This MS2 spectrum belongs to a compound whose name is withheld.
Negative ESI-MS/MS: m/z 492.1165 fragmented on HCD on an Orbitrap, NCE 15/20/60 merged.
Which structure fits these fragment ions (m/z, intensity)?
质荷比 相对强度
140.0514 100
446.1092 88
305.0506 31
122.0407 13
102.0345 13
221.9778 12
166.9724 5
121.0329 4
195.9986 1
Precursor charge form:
[M+HCOO]-
Deduce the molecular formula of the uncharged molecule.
C22H23ClFN3O2S
Please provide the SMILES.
CC(C)(C)c1nc(-c2cccc(Cl)c2)c(CNC(=O)Nc2ccc(CO)c(F)c2)s1
